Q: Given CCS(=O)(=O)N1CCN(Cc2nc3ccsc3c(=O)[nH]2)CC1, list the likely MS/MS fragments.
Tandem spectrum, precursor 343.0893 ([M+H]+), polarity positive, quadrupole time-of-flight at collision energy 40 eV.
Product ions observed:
HIGH | 191.085 [C7H15N2O2S+]
MID | 97.077 [C5H9N2+]; 166.020 [C7H6N2OS+]
LOW | 194.039 [C8H8N3OS+]; 208.054 [C9H10N3OS+]
Collision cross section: 172.3
